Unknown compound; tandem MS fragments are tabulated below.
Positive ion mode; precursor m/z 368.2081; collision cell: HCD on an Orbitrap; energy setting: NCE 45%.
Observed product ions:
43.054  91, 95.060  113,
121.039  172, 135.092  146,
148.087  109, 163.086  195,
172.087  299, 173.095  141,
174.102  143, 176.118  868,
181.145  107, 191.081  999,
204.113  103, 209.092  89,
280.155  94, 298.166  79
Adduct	[M+H]+
Formula	C20H25N5O2
Groups	amide; aniline nitrogen; pyridine; piperidine
Smiles	CC(C)C(=O)Nc1cc(C(=O)Nc2cccnc2N2CCCCC2)ccn1
